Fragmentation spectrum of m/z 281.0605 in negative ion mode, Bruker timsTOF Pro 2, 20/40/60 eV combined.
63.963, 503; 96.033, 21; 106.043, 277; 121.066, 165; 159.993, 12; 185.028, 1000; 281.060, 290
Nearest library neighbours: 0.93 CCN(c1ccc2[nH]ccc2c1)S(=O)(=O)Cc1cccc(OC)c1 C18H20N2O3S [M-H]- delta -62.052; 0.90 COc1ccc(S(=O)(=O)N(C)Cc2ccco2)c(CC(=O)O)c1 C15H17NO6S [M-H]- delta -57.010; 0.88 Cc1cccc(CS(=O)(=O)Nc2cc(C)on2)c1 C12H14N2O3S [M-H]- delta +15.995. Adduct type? [M-H]-. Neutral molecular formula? C12H14N2O4S. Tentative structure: COc1cccc(CS(=O)(=O)Nc2cc(C)on2)c1. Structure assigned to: 1-(3-methoxyphenyl)-N-(5-methyl-1,2-oxazol-3-yl)methanesulfonamide.
